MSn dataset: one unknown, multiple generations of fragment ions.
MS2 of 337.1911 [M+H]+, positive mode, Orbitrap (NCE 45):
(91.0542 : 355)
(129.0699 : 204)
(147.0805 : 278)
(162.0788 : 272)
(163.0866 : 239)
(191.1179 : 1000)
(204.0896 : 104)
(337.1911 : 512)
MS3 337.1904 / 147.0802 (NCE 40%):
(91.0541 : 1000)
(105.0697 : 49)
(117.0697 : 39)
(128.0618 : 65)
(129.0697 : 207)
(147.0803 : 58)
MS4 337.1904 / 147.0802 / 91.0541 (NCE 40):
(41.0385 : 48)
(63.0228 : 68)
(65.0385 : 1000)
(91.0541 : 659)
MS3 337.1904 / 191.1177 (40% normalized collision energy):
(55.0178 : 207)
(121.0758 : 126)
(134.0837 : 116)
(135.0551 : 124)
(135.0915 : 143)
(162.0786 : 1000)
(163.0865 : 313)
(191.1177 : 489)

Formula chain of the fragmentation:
C21H25N2O2+, minus C11H14N2O gives C10H11O+, minus C3H4O gives C7H7+
C21H25N2O2+, minus C10H10O gives C11H15N2O+
Formula: C21H24N2O2
Structure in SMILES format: c1cc(NC(=O)CCCc2ccccc2)cc2c1N(CC)C(=O)CC2
Name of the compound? N-(1-ethyl-2-oxo-1,2,3,4-tetrahydroquinolin-6-yl)-4-phenylbutanamide
